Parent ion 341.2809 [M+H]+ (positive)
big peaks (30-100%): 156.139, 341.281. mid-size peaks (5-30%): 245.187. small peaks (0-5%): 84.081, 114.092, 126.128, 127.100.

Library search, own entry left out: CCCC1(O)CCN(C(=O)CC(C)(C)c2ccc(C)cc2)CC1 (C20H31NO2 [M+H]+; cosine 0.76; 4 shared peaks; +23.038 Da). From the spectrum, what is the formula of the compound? C19H36N2O3. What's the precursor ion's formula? C19H37N2O3+. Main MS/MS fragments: 245.187 C12H25N2O3+; 156.139 C9H18NO+; 84.081 C5H10N+. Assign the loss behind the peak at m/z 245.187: C7H12. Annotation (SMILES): CCC1CN(C(CC)C(=O)NCCOC2CCCCCC2)CCO1. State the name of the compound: N-[2-(cycloheptyloxy)ethyl]-2-(2-ethylmorpholin-4-yl)butanamide. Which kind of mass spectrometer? Bruker timsTOF Pro 2. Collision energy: stepped 20/40/60 eV. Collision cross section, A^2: 194.2.
